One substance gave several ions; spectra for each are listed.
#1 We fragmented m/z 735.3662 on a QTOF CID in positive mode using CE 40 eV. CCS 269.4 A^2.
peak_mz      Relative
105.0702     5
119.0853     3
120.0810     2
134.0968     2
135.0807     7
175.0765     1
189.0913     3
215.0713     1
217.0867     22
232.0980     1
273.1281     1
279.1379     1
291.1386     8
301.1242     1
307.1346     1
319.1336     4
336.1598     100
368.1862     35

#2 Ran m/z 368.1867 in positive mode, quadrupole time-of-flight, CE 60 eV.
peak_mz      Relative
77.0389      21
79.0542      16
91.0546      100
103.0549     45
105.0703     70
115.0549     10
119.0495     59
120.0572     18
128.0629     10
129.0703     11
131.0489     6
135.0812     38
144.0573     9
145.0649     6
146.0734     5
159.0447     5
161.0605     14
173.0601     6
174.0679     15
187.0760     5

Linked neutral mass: 367.1795 from 735.3662 as [2M+H]+, 367.1794 from 368.1867 as [M+H]+
formula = C22H25NO4
fragments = from the [2M+H]+ precursor, 368.1862 C22H26NO4+, 336.1598 C21H22NO3+, 291.1386 C20H19O2+, 217.0867 C13H13O3+, 135.0807 C9H11O+
smiles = COCc1ccc(CNC(=O)C2CC23CCOc2ccc(OC)cc23)cc1
